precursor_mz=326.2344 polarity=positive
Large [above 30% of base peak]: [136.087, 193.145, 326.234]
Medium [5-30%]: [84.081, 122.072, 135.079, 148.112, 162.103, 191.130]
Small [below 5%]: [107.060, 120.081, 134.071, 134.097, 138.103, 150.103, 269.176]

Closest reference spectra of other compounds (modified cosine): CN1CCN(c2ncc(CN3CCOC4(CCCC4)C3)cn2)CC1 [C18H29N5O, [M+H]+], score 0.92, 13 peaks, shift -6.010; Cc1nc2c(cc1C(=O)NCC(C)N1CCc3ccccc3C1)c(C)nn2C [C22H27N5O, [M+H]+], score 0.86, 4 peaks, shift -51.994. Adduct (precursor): [M+H]+. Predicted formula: C19H27N5. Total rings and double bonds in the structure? 9. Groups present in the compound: tertiary amine; aniline nitrogen; benzene ring; piperazine; pyrimidine. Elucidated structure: c1(C)ccccc1N(CC)Cc1cnc(N2CCN(C)CC2)nc1. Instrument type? Bruker timsTOF Pro 2. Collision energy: 20/40/60 eV combined. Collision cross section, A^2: 183.6.
